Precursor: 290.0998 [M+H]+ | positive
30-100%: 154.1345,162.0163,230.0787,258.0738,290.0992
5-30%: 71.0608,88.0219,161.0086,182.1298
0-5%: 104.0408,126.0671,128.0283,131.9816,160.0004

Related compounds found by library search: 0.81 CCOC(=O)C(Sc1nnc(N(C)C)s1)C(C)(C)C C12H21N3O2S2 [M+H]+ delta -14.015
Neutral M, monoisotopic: 289.0919
Which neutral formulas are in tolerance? C11H19N3O2S2 (+2.3 ppm), C10H15F4NO4 (-4.1 ppm), C11H14ClF2N5 (+6.7 ppm), C7H17ClFN5O4 (-9.6 ppm); 37 CHNOPSFCl formulas within 10 ppm
What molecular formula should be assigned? C11H19N3O2S2
Peak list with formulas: 258.0738 C10H16N3OS2+, 230.0787 C9H16N3S2+, 162.0163 C4H8N3S2+, 160.0004 C4H6N3S2+, 128.0283 C4H6N3S+
What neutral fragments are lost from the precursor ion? CH4O (methanol) to 258.0738
Total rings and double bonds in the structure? 4
What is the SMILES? COC(=O)C(CC(C)C)Sc1nnc(N(C)C)s1
Annotated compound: methyl 2-{[5-(dimethylamino)-1,3,4-thiadiazol-2-yl]sulfanyl}-4-methylpentanoate
Which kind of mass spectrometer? Bruker timsTOF Pro 2
Energy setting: 20/40/60 eV combined
CCS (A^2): 163.4
